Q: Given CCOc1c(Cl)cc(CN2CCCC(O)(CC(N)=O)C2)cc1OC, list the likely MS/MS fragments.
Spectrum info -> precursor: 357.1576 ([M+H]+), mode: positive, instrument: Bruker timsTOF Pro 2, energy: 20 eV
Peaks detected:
(171.022 : 38) [C8H8ClO2+] | (199.053 : 100) [C10H12ClO2+] | (357.158 : 51) [C17H26ClN2O4+]
CCS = 185.9
